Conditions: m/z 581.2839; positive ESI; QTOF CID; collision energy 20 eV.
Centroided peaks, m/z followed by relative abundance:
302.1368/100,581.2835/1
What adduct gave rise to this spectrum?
[2M+Na]+
Molecular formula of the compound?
C15H21NO4
Q: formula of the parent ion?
C30H42N2NaO8+
Can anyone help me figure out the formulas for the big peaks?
302.1368 C15H21NNaO4+
